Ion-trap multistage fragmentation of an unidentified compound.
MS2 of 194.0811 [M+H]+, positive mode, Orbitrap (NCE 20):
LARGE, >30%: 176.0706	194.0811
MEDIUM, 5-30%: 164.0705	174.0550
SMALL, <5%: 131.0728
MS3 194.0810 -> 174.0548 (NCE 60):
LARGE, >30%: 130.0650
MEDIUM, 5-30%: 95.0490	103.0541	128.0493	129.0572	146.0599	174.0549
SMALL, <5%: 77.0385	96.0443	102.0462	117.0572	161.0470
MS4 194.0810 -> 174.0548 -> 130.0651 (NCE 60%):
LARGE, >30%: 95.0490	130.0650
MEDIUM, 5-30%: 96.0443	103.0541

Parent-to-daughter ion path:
C10H12NO3+ -(H4O)-> C10H8NO2+ -(CO2)-> C9H8N+
FORMULA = C10H11NO3
SMILES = O=C(O)c1ccnc(C2CCCO2)c1
